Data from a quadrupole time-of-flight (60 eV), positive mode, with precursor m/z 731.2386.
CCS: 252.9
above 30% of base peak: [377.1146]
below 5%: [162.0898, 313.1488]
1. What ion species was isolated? [2M+Na]+
2. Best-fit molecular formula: C16H22N2O5S
3. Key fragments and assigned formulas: 162.0898 C8H13NNaO+
4. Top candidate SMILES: NS(=O)(=O)Cc1cccc(C(=O)N2CCCCC2CCC(=O)O)c1
